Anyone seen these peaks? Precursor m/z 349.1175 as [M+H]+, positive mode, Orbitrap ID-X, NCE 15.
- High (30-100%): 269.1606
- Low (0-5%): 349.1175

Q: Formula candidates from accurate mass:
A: C12H20N4O6S (-0.4 ppm), C15H16F4N2O3 (+1.5 ppm), C11H18FN6O4P (-2.6 ppm), C14H21ClN2O6 (+4.0 ppm); 49 CHNOPSFCl formulas within 5 ppm
Q: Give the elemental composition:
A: C12H20N4O6S
Q: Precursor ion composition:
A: C12H21N4O6S+
Q: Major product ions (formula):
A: 269.1606 C12H21N4O3+
Q: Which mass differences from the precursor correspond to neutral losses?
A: O3S (sulfur trioxide) to 269.1606
Q: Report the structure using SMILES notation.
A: O=C(NC1CCNCC1)C1CCC2CN1C(=O)N2OS(=O)(=O)O
Q: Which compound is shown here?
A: Relebactam
